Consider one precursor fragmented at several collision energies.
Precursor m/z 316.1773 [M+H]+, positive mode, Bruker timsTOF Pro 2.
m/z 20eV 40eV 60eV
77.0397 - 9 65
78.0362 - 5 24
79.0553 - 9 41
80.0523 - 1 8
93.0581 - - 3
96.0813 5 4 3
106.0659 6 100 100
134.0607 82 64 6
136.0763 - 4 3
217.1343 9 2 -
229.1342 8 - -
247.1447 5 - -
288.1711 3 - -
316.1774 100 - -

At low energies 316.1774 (C16H22N5O2+) dominates the spectrum; 106.0659 (C7H8N+) does so at high energies.
Q: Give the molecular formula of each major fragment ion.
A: 134.0607 C8H8NO+; 106.0659 C7H8N+; 79.0553 C6H7+; 77.0397 C6H5+
Q: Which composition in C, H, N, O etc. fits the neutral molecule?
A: C16H21N5O2
Q: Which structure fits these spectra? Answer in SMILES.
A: C(C)c1cncc(C(=O)N2CCCC(O)(Cn3ccnn3)C2)c1
Q: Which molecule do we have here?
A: 1-(5-ethylpyridine-3-carbonyl)-3-[(1H-1,2,3-triazol-1-yl)methyl]piperidin-3-ol
